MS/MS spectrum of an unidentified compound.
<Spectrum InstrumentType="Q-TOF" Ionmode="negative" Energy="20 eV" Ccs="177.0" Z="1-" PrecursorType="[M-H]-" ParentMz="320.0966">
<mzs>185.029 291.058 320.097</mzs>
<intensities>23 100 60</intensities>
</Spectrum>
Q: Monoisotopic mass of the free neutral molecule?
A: 321.1035
Q: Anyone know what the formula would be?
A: C16H19NO4S
Q: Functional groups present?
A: methoxy; aniline nitrogen; sulfonamide; benzene ring
Q: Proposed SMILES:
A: CCOc1ccc(NS(=O)(=O)c2cc(C)ccc2OC)cc1
